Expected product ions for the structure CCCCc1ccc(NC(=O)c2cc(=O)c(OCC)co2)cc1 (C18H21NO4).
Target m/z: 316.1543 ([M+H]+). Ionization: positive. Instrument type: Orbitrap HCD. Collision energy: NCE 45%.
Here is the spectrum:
{106.0649, 0.04} <C7H8N+> | {113.0231, 1.00} <C5H5O3+> | {139.0024, 0.07} <C6H3O4+> | {146.0598, 0.04} <C9H8NO+> | {228.1019, 0.07} <C14H14NO2+> | {232.0603, 0.13} <C12H10NO4+> | {260.1283, 0.04} <C15H18NO3+> | {288.1230, 0.42} <C16H18NO4+>
